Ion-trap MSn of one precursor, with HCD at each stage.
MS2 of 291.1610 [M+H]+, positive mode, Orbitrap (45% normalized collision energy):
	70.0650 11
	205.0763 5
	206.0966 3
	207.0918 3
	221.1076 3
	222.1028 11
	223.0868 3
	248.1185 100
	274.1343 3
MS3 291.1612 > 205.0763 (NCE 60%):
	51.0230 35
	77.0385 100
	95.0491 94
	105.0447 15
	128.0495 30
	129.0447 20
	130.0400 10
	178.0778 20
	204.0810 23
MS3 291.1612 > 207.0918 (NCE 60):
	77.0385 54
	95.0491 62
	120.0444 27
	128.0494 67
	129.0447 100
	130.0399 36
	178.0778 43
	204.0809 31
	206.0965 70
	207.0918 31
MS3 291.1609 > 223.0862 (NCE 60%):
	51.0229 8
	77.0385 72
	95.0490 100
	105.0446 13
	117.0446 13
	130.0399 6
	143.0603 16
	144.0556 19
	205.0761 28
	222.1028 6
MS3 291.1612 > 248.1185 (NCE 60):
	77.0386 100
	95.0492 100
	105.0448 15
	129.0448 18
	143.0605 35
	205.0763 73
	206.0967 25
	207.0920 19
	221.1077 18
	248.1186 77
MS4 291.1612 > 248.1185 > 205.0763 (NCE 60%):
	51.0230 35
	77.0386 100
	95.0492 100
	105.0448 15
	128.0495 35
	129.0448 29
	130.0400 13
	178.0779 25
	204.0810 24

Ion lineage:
C18H19N4+ -(C4H10N2)-> C14H9N2+
C18H19N4+ -(C4H8N2)-> C14H11N2+
C18H19N4+ -(C2H5N)-> C16H14N3+ -(C2H5N)-> C14H9N2+
Formula	C18H18N4
Smiles	c1ccc(-c2nc(N3CCNCC3)nc3ccccc23)cc1
